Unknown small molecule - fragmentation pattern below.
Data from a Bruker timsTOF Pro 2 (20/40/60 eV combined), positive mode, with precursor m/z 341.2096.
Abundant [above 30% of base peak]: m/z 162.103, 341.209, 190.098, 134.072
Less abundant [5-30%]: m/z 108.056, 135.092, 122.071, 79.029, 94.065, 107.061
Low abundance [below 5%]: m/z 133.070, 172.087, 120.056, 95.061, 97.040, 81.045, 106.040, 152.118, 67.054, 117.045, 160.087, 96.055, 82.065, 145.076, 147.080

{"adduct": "[M+H]+", "formula": "C18H24N6O", "rdbe": "10", "smiles": "Cn1cc(C2CCCN2C(=O)C2CCCN(c3cnccn3)C2)cn1"}
